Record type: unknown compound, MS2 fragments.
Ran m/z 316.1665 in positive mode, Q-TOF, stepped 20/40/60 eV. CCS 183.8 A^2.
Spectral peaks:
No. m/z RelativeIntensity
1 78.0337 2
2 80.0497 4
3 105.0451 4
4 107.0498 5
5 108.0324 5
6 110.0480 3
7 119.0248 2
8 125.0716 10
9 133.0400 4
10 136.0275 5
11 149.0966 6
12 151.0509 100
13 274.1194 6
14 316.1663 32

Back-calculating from [M+H]+, 316.1665 - 1.0073 yields a neutral mass of 315.1592 Da.
Q: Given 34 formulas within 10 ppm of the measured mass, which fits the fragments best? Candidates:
C14H22FN3O4 -0.7 ppm, 93%
C17H21N3O3 +3.0 ppm, 100%
C12H22ClN7O +5.7 ppm, 96%
C11H22N7O2P +6.2 ppm, 100%
C10H18FN9O2 +7.9 ppm, 100%
Rather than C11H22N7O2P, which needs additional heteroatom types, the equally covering C17H21N3O3 is selected (+3.0 ppm, RDBE 9).
MS2 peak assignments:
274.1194 C14H16N3O3+, loss of propene (C3H6)
151.0509 C7H7N2O2+, loss of C10H15NO
149.0966 C10H13O+, loss of C7H9N3O2
136.0275 C6H4N2O2+, loss of C11H18NO
133.0400 C7H5N2O+, loss of C10H17NO2
125.0716 C6H9N2O+, loss of C11H13NO2
108.0324 C5H4N2O+, loss of C12H18NO2
107.0498 C7H7O+, loss of C10H15N3O2
80.0497 C5H6N+, loss of C12H16N2O3
Fragment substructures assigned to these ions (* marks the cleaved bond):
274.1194 *Oc1cccc(CNC(=O)Nc2ccc(=O)n(C)c2)c1
151.0509 *C(=O)Nc1ccc(=O)n(C)c1
149.0966 *Cc1cccc(OC(C)C)c1
136.0275 *C(=O)Nc1ccc(=O)n(*)c1
Best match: CC(C)Oc1cccc(CNC(=O)Nc2ccc(=O)n(C)c2)c1 [C17H21N3O3]
